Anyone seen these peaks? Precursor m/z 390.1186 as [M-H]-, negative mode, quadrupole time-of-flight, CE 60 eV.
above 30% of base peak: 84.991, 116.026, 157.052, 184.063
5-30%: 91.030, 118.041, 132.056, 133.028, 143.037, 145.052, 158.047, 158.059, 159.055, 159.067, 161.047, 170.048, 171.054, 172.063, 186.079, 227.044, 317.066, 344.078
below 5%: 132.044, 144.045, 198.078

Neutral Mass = 391.1256
Precursor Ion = C18H15F3N5O2-
Fragments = 344.078 C16H9F3N5O-, 186.079 C9H8N5-, 184.063 C9H6N5-, 172.063 C8H6N5-, 170.048 C8H4N5-, 157.052 C8H5N4-, 145.052 C7H5N4-, 84.991 CF3O-
Formula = C18H16F3N5O2
Rdbe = 12
Groups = benzene ring; pyridine; morpholine; pyrimidine; trifluoromethyl
Smiles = Nc1ccc2c(N3CCOC(c4cccc(OC(F)(F)F)c4)C3)ncnc2n1
